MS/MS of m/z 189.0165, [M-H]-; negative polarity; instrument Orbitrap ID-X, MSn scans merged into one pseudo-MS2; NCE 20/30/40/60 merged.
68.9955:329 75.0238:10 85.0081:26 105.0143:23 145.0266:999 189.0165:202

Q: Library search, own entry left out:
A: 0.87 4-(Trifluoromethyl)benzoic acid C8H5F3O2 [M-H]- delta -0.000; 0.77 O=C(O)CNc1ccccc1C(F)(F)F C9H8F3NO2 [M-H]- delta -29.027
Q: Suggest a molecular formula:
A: C8H5F3O2
Q: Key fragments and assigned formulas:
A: 145.0266 C7H4F3-, 68.9955 CF3-
Q: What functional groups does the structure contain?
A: carboxylic acid, benzene ring, trifluoromethyl
Q: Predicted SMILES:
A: O=C(O)c1cccc(C(F)(F)F)c1
Q: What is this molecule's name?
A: 3-(Trifluoromethyl)benzoic acid
